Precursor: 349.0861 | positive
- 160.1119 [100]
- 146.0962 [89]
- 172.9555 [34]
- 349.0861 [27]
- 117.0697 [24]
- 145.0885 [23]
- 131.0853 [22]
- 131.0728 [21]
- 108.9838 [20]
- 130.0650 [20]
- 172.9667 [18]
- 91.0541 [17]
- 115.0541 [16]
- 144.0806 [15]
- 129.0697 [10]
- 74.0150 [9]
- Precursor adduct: [M+H]+
- Which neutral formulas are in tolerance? C8H16Cl2F2N8O (-1.1 ppm), C22H14F2S (+1.1 ppm), C18H18Cl2N2O (-2.3 ppm), C19H12F4O2 (+4.3 ppm), C8H21ClN6O3S2 (-4.8 ppm); 57 CHNOPSFCl formulas within 5 ppm
- What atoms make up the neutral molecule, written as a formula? C18H18Cl2N2O
- What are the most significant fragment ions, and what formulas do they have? 172.9555 C7H3Cl2O+; 160.1119 C11H14N+; 146.0962 C10H12N+; 145.0885 C10H11N+; 131.0853 C10H11+; 131.0728 C9H9N+; 117.0697 C9H9+; 108.9838 C6H2Cl+
- Characteristic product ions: 91.0541 = benzyl/tropylium
- Compute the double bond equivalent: 10
- Identity: BPR1M97
- 2D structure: O=C(NCC1c2ccccc2CCN1C)c1ccc(Cl)c(Cl)c1
- Instrument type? Orbitrap ID-X, MSn scans merged into one pseudo-MS2
- CE: stepped or merged NCE 20/40/45/60
